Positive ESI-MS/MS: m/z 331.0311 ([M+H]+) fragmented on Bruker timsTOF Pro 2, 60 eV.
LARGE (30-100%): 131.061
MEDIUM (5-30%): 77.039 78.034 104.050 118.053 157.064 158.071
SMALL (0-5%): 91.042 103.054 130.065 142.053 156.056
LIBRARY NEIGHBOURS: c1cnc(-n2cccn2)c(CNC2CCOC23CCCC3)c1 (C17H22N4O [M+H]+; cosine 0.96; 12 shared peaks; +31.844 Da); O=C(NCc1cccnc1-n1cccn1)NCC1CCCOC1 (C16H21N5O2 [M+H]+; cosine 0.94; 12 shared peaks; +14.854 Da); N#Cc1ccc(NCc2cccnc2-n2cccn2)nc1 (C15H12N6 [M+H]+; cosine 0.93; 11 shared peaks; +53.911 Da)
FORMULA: C13H11BrN6
FRAGMENTS: 158.071 C9H8N3+; 157.064 C9H7N3+; 156.056 C9H6N3+; 78.034 C5H4N+; 77.039 C6H5+
SMILES: Brc1cncnc1NCc1cccnc1-n1cccn1
NAME: 5-bromo-N-{[2-(1H-pyrazol-1-yl)pyridin-3-yl]methyl}pyrimidin-4-amine
